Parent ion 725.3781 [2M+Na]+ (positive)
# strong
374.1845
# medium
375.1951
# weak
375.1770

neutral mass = 351.1947
formula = C21H25N3O2
fragments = 374.1845 C21H25N3NaO2+
instrument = Bruker timsTOF Pro 2
collision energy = 20 eV
